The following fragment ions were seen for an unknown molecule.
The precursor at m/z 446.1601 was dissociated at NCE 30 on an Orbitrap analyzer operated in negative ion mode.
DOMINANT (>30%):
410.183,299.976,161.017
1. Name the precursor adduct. [M+Cl]-
2. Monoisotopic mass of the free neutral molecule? 411.1907
3. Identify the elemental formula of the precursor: C21H25ClN5O4-
4. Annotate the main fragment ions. 410.183 C21H24N5O4-
5. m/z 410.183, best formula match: C21H24N5O4-
6. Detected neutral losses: ClH (hydrogen chloride) to 410.183
7. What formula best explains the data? C21H25N5O4
8. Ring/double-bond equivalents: 12
9. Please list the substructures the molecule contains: amide; methoxy; benzene ring; indole; piperidine; pyrimidine
10. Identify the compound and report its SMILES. COc1ccc2cc(C(=O)NC3CCN(c4cn(C)c(=O)n(C)c4=O)CC3)[nH]c2c1
